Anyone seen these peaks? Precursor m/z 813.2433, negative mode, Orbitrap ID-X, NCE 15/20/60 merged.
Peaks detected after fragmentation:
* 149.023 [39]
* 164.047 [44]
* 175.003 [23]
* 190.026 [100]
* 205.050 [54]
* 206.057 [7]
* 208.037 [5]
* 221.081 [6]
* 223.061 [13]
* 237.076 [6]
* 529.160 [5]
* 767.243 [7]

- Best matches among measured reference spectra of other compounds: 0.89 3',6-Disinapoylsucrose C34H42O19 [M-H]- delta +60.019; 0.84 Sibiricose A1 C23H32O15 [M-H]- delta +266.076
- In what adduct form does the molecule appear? [M+HCOO]-
- Elemental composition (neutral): C35H44O19
- Which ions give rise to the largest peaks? 237.076 C12H13O5-; 223.061 C11H11O5-; 221.081 C12H13O4-; 206.057 C11H10O4-; 205.050 C11H9O4-; 190.026 C10H6O4-; 164.047 C9H8O3-; 149.023 C8H5O3-
- Loss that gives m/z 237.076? C24H32O16
- Compound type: Cinnamic acids and derivatives
- Annotated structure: COc1cc(C=CC(=O)OCC2OC(OC3(CO)OC(CO)C(O)C3OC(=O)C=Cc3cc(OC)c(OC)c(OC)c3)C(O)C(O)C2O)cc(OC)c1O
- What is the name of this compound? Tenuifoliside C
- Where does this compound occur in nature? Polygala tenuifolia, Polygala sibirica, Polygala glomerata, Polygala amarella, among others
